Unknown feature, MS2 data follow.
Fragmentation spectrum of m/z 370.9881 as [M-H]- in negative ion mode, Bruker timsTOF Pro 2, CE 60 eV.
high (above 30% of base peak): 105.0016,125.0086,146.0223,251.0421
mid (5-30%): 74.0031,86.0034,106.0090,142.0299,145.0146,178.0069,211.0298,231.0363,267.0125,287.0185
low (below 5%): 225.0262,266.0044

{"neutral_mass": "371.9947", "precursor_ion": "C15H7ClF3N2O2S-", "fragments": "146.0223 C6H3F3N-; 106.0090 C6HFN-", "formula": "C15H8ClF3N2O2S", "rdbe": "11", "groups": "aniline nitrogen; sulfonamide; benzene ring; pyridine; aryl fluoride; aryl chloride", "smiles": "O=S(=O)(Nc1ccc(F)c(F)c1F)c1ccc(Cl)c2ncccc12", "name": "8-chloro-N-(2,3,4-trifluorophenyl)quinoline-5-sulfonamide"}
